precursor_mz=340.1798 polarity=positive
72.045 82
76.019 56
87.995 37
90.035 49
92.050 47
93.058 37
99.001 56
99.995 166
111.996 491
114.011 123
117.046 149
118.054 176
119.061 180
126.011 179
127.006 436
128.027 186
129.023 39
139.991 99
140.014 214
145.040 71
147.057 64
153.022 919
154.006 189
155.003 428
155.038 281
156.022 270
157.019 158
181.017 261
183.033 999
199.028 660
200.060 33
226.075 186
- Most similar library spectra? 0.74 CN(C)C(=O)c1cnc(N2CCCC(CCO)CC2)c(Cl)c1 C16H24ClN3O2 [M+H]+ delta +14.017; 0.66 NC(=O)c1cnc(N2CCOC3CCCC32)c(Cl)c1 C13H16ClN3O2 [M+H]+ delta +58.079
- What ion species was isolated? [M+H]+
- Candidate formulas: C17H26ClN3O2 (+3.4 ppm), C16H26N3O3P (+4.0 ppm), C13H24F3N5S (+6.1 ppm), C10H23ClFN9O (+8.0 ppm); 32 CHNOPSFCl formulas within 10 ppm
- Formula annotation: C17H26ClN3O2
- Write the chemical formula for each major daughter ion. 199.028 C8H8ClN2O2+, 183.033 C8H8ClN2O+, 153.022 C7H6ClN2+, 127.006 C5H4ClN2+, 111.996 C5H3ClN+
- Give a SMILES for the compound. CN(C)C(=O)c1cnc(NCCOC2CCCCCC2)c(Cl)c1
- MS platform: Bruker timsTOF Pro 2
- Which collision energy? 60 eV
- CCS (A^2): 184.3
